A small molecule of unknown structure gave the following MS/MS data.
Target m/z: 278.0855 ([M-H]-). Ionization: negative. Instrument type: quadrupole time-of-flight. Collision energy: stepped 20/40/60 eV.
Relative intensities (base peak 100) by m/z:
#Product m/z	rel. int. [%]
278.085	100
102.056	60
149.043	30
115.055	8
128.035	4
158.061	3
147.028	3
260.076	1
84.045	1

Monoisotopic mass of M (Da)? 279.0929
What's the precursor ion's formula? C14H16NO3S-
Determine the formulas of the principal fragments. 149.043 C9H9S-; 128.035 C5H6NO3-; 115.055 C9H7-; 102.056 C4H8NO2-
Assignment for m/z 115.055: C9H7-
m/z 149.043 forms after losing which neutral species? C5H7NO3
Molecular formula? C14H17NO3S
Inferred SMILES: O=C(O)CCCNC(=O)C1SCCc2ccccc21
